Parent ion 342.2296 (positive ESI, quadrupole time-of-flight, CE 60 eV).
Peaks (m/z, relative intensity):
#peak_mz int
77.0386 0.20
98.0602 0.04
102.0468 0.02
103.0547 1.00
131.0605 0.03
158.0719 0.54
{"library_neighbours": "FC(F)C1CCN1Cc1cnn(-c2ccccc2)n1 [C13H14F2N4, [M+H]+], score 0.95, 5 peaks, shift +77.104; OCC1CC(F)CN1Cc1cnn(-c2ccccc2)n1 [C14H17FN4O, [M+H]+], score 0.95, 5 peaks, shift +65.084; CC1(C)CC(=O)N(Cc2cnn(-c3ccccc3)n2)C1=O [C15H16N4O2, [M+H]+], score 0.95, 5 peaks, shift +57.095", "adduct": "[M+H]+", "formula": "C19H27N5O", "smiles": "COC1CC(CN2CCCC2)N(Cc2cnn(-c3ccccc3)n2)C1"}
